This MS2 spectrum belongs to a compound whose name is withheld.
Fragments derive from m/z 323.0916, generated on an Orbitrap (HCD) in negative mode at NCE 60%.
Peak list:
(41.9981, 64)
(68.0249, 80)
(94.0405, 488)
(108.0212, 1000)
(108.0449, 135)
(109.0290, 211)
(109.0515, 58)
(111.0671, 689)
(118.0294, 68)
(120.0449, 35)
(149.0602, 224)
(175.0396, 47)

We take [M+Cl]-, so the intact neutral weighs 323.0916 - 34.9694 = 288.1222 Da.
Candidates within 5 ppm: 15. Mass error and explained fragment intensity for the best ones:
C14H16N4O3 -0.1 ppm, 100%
C9H17ClN8O +2.8 ppm, 98%
C8H17N8O2P +3.4 ppm, 100%
C11H17FN4O4 -4.1 ppm, 98%
Coverage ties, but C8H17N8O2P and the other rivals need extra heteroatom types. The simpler C14H16N4O3 is right (-0.1 ppm; RDBE 9).
Interpreting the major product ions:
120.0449 C7H6NO-, loss of C7H10ClN3O2
118.0294 C7H4NO-, loss of C7H12ClN3O2
111.0671 C4H7N4-, loss of C10H9ClO3
109.0515 C4H5N4-, loss of C10H11ClO3
108.0449 C6H6NO-, loss of C8H10ClN3O2
94.0405 C4H4N3-, loss of C10H12ClNO3
68.0249 C2H2N3-, loss of C12H14ClNO3
41.9981 CNO-, loss of C13H16ClN3O2; cyanate
Observed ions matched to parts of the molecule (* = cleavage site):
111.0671 *NC(C)c1ncn[nH]1
109.0515 *NC(C)c1ncn[nH]1
94.0405 *C(C)c1ncn[nH]1
68.0249 *c1ncn[nH]1
The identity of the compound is CC(NC(=O)C1Oc2ccccc2OC1C)c1ncn[nH]1, formula C14H16N4O3.
